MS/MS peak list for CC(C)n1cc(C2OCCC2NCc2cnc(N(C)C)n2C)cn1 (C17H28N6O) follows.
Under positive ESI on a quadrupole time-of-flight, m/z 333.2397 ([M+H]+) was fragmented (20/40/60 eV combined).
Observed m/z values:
peaks <- data.frame(mz = c(81.044, 82.053, 94.052, 95.061, 96.056, 110.072, 110.084, 111.079, 123.092, 124.088, 126.103, 138.103, 291.191, 333.240),
  intensity = c(5, 5, 3, 4, 7, 6, 6, 23, 3, 6, 50, 25, 3, 100),
  assignment = c("C4H5N2+", "C4H6N2+", "C5H6N2+", "C5H7N2+", NA, "C5H8N3+", "C6H10N2+", NA, "C7H11N2+", "C6H10N3+", "C6H12N3+", "C7H12N3+", NA, "C17H29N6O+"))
